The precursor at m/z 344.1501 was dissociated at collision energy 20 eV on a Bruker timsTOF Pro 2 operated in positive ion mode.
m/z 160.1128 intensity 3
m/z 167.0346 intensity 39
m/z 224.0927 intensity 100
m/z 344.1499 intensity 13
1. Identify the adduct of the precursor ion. [M+H]+
2. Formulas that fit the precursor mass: C14H24F3NO3S (-0.2 ppm), C19H21NO5 (+2.5 ppm), C14H30ClNO2S2 (+6.3 ppm), C9H23Cl2N9O (+7.5 ppm), C23H21NS (+9.8 ppm); 50 CHNOPSFCl formulas within 10 ppm
3. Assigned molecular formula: C19H21NO5
4. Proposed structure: CCc1oc(C(=O)N2CC(C)OCC2c2ccccc2)cc1C(=O)O
5. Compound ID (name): 2-ethyl-5-(2-methyl-5-phenylmorpholine-4-carbonyl)furan-3-carboxylic acid
